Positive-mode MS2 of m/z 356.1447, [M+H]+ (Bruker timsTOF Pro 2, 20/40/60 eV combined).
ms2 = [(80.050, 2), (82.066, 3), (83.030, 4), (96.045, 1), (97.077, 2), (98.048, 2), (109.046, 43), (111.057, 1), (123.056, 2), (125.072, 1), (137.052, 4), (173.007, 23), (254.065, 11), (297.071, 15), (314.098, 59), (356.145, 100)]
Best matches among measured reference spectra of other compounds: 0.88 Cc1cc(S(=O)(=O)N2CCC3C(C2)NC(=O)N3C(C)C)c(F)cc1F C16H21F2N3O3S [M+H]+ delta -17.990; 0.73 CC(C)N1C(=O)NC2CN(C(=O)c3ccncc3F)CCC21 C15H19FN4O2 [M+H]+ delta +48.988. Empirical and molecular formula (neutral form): C16H22FN3O3S. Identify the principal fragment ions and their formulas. 314.098 C13H17FN3O3S+; 297.071 C13H14FN2O3S+; 254.065 C12H13FNO2S+; 173.007 C7H6FO2S+; 109.046 C7H6F+. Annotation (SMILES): C12CN(S(=O)(=O)c3ccc(C)c(F)c3)CCC1N(C(C)C)C(=O)N2.
